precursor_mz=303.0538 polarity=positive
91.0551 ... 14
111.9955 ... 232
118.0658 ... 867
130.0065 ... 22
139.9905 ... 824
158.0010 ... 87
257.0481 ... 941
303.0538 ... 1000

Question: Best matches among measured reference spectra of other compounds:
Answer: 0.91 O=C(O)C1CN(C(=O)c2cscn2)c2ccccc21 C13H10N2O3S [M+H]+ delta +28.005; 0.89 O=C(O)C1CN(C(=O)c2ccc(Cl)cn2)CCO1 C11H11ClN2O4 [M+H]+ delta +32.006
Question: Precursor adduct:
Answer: [M+H]+
Question: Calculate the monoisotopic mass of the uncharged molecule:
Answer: 302.0458
Question: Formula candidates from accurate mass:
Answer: C8H11ClN8OS (+0.1 ppm), C9H14F3N2O2PS (-0.2 ppm), C8H17Cl2N4O2P (-0.3 ppm), C15H11ClN2O3 (+2.3 ppm), C7H9F3N4O6 (-3.0 ppm); 67 CHNOPSFCl formulas within 10 ppm
Question: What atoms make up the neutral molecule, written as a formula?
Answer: C15H11ClN2O3
Question: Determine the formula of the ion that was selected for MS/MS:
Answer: C15H12ClN2O3+
Question: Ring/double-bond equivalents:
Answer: 11
Question: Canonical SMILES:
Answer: O=C(O)C1CN(C(=O)c2ccc(Cl)cn2)c2ccccc21
Question: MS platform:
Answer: Bruker timsTOF Pro 2
Question: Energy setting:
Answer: 20 eV
Question: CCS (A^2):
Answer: 161.9
